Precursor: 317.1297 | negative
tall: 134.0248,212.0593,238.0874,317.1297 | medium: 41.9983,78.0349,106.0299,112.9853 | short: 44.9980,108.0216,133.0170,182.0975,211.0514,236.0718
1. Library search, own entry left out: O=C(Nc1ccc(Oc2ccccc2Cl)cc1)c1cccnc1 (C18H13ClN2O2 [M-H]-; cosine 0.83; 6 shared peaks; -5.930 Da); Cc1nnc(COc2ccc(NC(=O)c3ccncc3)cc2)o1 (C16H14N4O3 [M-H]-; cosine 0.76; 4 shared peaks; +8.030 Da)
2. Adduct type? [M-H]-
3. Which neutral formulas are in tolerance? C12H20ClFN6O (-0.4 ppm), C20H18N2O2 (+0.5 ppm), C12H19F5N2O2 (+1.0 ppm), C15H21F3N2S (-2.4 ppm); 22 CHNOPSFCl formulas within 5 ppm
4. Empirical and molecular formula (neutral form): C20H18N2O2
5. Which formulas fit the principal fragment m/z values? 238.0874 C15H12NO2-; 212.0593 C12H8N2O2-; 134.0248 C7H4NO2-
6. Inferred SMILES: Cc1ccc(Oc2ccc(NC(=O)c3ccncc3)cc2)cc1C
7. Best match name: N-[4-(3,4-dimethylphenoxy)phenyl]isonicotinamide
8. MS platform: Orbitrap ID-X, MSn scans merged into one pseudo-MS2
9. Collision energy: NCE 20/40/45/60 merged
